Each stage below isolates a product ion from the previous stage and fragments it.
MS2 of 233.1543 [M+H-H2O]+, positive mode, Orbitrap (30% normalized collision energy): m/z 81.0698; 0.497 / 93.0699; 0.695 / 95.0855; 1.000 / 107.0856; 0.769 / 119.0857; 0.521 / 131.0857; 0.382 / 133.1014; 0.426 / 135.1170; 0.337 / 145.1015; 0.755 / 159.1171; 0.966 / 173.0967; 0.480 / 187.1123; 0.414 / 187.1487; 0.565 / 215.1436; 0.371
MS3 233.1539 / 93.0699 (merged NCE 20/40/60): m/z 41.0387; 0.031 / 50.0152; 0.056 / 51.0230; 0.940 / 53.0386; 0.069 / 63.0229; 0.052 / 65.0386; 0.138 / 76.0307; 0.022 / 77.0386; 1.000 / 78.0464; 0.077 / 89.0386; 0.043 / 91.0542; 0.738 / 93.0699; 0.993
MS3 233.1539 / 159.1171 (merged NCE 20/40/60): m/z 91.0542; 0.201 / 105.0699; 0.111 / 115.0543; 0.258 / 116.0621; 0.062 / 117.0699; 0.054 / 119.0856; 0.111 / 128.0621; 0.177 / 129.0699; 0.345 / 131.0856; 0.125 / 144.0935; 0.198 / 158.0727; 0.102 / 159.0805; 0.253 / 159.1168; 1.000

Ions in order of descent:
C15H21O2+, minus C8H12O2 gives C7H9+
C15H21O2+, minus C3H6O2 gives C12H15+
1. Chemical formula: C15H22O3
2. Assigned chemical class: Lipids and lipid-like molecules > Prenol lipids > Terpene lactones
3. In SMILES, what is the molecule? C=CC(C)(O)CCC=C(C)C1CC=C(C)C(=O)O1
